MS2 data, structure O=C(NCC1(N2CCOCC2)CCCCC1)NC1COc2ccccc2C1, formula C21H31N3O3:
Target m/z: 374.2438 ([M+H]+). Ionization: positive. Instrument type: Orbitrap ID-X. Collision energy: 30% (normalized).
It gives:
M/Z abundance
88.076 45
95.085 6
112.112 85
133.065 18
150.091 84
225.160 4
287.176 100
374.243 12
